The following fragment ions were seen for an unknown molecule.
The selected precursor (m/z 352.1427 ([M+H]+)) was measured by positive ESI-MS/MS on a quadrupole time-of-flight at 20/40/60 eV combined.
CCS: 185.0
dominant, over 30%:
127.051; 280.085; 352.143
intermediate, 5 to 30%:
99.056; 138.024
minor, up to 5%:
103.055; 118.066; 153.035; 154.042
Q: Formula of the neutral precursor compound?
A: C17H22ClN3O3
Q: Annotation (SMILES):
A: CC1(C)COC(c2cccc(Cl)c2)CN1CCN1C(=O)CNC1=O
Q: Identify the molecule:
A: 3-{2-[2-(3-chlorophenyl)-5,5-dimethylmorpholin-4-yl]ethyl}imidazolidine-2,4-dione
